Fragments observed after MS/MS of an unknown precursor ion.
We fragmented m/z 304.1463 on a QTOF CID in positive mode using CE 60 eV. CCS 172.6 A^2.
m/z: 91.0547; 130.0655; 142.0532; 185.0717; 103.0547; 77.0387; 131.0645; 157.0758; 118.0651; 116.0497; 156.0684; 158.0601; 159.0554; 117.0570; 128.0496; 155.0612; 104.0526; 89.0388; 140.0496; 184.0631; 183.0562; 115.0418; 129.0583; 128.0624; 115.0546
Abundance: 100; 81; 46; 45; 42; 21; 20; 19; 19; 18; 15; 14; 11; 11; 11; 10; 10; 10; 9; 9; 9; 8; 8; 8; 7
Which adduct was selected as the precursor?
[M+H]+
Formula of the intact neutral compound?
C16H18FN3O2
Structure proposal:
Cc1ccccc1-n1cc(C(=O)N2CCOC(CF)C2)cn1
